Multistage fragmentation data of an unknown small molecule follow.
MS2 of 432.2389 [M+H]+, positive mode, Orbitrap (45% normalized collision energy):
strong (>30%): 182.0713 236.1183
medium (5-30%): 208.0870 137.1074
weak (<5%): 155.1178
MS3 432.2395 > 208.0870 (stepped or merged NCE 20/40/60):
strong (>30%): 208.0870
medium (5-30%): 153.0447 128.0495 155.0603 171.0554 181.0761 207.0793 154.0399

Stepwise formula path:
C25H30N5O2+ -(C12H20N2O2)-> C13H10N3+
{"formula": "C25H29N5O2", "smiles": "CC(=O)N1CCN(CC#CCOC2CCN(c3nc4ccccc4cc3C#N)CC2)CC1"}
